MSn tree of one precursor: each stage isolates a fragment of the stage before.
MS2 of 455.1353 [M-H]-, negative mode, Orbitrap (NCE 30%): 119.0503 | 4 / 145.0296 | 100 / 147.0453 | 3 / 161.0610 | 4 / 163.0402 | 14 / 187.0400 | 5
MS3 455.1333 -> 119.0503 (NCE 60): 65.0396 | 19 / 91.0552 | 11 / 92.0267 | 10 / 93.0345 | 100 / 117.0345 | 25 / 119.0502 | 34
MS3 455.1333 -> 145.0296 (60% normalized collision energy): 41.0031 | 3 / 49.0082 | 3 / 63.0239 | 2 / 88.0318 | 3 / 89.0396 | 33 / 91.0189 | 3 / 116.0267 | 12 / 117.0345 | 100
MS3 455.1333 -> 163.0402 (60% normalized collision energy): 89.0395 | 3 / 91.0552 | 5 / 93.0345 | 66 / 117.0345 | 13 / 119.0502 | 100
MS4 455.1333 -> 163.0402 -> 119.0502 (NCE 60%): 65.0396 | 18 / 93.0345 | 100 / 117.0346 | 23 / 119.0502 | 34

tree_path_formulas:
C24H23O9- -(C16H16O8)-> C8H7O-
C24H23O9- -(C15H18O7)-> C9H5O2-
C24H23O9- -(C15H16O6)-> C9H7O3- -(CO2)-> C8H7O-
FORMULA: C24H24O9
SMILES: c1cc(O)ccc1C=CC(=O)OCC1OC(OC(=O)C=Cc2ccccc2)C(O)C(O)C1O
NAME: 1-O-Cinnamoyl-6-O-p-coumaroyl-b-D-glucopyranose
